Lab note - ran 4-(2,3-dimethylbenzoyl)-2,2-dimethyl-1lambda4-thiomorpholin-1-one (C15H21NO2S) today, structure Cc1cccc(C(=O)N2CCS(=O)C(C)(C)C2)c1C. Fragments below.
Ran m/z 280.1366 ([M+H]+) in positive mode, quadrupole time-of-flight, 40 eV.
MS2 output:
> 30 % at m/z 105.070 [C8H9+]; 133.065 [C9H9O+].
5–30 % at m/z 77.039 [C6H5+]; 79.055 [C6H7+]; 103.055 [C8H7+].
Ion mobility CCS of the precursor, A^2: 164.2
